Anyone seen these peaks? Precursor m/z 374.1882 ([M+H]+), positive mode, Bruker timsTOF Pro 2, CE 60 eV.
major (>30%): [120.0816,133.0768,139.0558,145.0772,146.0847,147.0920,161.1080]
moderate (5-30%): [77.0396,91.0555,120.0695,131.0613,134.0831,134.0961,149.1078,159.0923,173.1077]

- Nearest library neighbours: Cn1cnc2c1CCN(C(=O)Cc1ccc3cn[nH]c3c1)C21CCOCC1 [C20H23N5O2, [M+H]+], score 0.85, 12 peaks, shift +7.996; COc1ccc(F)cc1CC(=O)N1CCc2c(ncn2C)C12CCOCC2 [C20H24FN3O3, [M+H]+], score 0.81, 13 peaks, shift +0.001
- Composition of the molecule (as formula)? C20H24FN3O3
- Structure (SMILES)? O(C)c1ccc(CC(=O)N2CCc3c(ncn3C)C23CCOCC3)c(F)c1
